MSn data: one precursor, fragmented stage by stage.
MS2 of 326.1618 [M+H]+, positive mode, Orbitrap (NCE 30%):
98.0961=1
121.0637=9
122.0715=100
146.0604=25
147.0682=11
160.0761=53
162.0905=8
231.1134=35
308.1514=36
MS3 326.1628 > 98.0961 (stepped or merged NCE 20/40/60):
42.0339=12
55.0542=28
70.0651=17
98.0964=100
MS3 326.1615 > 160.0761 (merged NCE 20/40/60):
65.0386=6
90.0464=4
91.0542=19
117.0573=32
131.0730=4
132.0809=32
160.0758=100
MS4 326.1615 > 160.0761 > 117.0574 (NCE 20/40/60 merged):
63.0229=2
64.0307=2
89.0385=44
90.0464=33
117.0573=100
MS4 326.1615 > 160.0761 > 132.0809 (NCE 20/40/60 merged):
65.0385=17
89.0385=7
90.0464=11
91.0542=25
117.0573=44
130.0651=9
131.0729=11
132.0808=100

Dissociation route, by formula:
C17H20N5O2+ -(C7H10N4O)-> C10H10NO+ -(C2H3O)-> C8H7N+
C17H20N5O2+ -(C7H10N4O)-> C10H10NO+ -(CO)-> C9H10N+
formula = C17H19N5O2
name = 2-[(1-methyl-1H-indol-4-yl)oxy]-N-[2-(2-pyrimidinylamino)ethyl]acetamide
smiles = Cn1ccc2c(OCC(=O)NCCNc3ncccn3)cccc21
